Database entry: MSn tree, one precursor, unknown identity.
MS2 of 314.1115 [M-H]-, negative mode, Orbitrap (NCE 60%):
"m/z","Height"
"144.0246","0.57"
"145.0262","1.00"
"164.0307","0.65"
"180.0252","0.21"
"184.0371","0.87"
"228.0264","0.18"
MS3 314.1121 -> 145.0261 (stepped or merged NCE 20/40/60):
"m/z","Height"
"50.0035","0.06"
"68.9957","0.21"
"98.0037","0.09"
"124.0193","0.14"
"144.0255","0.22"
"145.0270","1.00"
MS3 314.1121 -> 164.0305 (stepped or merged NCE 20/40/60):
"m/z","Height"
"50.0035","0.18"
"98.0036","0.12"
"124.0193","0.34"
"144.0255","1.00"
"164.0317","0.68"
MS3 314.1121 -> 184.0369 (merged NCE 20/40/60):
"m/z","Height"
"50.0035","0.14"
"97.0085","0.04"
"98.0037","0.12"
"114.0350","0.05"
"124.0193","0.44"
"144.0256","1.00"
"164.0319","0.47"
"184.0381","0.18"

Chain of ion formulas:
C14H15F3N3O2- -(C7H11N3O2)-> C7H4F3-
C14H15F3N3O2- -(C5H11FN2O2)-> C9H4F2N-
C14H15F3N3O2- -(C5H10N2O2)-> C9H5F3N-
formula: C14H16F3N3O2
smiles: NC1CCN(C(=O)CNC(=O)c2cccc(C(F)(F)F)c2)C1
